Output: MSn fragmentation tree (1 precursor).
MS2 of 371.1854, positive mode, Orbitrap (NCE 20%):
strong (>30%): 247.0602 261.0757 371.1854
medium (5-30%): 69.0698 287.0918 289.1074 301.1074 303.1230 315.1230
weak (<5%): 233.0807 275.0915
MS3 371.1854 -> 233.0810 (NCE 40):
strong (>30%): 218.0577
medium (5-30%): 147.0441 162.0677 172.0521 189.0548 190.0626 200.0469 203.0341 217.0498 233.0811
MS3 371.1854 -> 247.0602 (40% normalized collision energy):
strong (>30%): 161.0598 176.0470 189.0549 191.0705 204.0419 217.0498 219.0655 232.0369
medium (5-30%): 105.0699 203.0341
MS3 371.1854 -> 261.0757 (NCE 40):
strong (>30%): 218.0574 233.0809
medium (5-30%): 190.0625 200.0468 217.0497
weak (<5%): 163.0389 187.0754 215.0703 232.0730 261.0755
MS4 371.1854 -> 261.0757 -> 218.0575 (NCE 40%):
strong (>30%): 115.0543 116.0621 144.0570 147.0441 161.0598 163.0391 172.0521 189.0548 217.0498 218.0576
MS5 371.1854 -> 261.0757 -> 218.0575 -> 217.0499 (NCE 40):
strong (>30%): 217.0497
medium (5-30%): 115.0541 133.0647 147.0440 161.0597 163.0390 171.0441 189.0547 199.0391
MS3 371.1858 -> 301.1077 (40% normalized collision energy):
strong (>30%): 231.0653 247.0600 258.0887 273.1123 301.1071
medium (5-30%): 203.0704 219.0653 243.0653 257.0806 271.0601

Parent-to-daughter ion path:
C22H27O5+ -(C9H14O)-> C13H13O4+
C22H27O5+ -(C9H16)-> C13H11O5+
C22H27O5+ -(C8H14)-> C14H13O5+ -(C2H3O)-> C12H10O4+ -(H)-> C12H9O4+
C22H27O5+ -(C5H10)-> C17H17O5+
Adduct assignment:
[M+H]+
Anyone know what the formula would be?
C22H26O5
Which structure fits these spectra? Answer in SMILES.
COC1=C(C)C(=O)c2c(cc(O)c3c2OC(C)C3(C)CCC=C(C)C)C1=O
Exam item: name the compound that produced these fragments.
Furaquinocin C
